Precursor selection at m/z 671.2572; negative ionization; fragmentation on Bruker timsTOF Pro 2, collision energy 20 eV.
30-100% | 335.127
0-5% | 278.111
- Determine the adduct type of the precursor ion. [2M-H]-
- Identify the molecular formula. C17H16N6O2
- For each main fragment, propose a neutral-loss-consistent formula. 335.127 C17H15N6O2-
